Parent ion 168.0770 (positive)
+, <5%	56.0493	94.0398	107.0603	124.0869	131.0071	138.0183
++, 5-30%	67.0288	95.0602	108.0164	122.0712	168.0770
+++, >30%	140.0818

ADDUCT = [M+H]+
CANDIDATE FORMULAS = C7H9N3O2 (+1.5 ppm)
FORMULA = C7H9N3O2
NAME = 6-(ethylamino)pyrazine-2-carboxylic acid
SMILES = CCNc1cncc(C(=O)O)n1
INSTRUMENT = Orbitrap ID-X
COLLISION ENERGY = 20% (normalized)
